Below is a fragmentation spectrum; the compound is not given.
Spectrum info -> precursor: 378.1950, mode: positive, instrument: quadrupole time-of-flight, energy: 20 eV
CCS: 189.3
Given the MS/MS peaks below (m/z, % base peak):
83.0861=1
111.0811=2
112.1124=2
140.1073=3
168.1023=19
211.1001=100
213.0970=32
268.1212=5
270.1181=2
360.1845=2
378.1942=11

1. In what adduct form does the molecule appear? [M+H]+
2. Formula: C20H28ClN3O2
3. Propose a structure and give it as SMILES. Cc1ccc(Cl)cc1N1CCN(C(=O)CNC(=O)C2CCCCC2)CC1
4. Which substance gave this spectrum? N-{2-[4-(5-chloro-2-methylphenyl)piperazin-1-yl]-2-oxoethyl}cyclohexanecarboxamide
